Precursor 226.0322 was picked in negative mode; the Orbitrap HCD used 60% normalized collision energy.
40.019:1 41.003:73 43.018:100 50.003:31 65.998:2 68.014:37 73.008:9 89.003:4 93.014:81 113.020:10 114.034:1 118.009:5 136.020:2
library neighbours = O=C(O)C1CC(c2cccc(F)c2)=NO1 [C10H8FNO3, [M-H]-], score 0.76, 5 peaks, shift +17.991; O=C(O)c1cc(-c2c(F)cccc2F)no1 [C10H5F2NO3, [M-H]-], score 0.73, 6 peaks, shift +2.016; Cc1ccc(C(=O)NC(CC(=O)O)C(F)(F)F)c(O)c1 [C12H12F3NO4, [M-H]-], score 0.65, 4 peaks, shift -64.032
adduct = [M-H]-
candidate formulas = C10H7F2NO3 (+0.3 ppm), C7H12Cl2FN3 (+1.1 ppm), C8H9F4NS (+1.3 ppm), C6H6FN7S (+2.4 ppm); 8 CHNOPSFCl formulas within 5 ppm
formula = C10H7F2NO3
precursor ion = C10H6F2NO3-
fragments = 93.014 C6H2F-; 68.014 C3H2NO-; 50.003 C3N-; 43.018 C2H3O-; 41.003 C2HO-
smiles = O=C(O)C1CC(c2cc(F)ccc2F)=NO1
